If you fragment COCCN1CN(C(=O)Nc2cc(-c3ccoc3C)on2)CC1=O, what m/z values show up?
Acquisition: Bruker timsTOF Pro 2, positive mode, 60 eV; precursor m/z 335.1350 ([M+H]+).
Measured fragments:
(88.076,44) C4H10NO+
(92.050,32) C6H6N+
(94.066,9)
(108.044,20) C6H6NO+
(108.065,9)
(109.029,76) C6H5O2+
(120.045,100) C7H6NO+
(121.027,10)
(121.041,9) C6H5N2O+
(135.056,86) C7H7N2O+
(136.041,14) C7H6NO2+
(191.045,35) C9H7N2O3+
